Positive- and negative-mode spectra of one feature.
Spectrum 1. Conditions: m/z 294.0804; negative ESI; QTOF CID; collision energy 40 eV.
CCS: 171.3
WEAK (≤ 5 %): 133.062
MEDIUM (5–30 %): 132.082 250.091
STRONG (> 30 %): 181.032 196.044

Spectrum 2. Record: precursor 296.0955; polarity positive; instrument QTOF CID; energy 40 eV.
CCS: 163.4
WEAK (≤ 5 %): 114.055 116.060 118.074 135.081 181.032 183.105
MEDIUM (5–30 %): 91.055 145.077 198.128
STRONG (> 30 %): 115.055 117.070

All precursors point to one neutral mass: 295.0877 from 294.0804 as [M-H]-; 295.0882 from 296.0955 as [M+H]+.
FORMULA	C14H17NO4S
FRAGMENTS	from the [M+H]+ precursor, 181.032 C9H9O2S+; 117.070 C9H9+; 115.055 C9H7+; 91.055 C7H7+
SMILES	O=C(O)C1CCN(S(=O)(=O)c2ccc3c(c2)CCC3)C1
NAME	1-(2,3-dihydro-1H-indene-5-sulfonyl)pyrrolidine-3-carboxylic acid
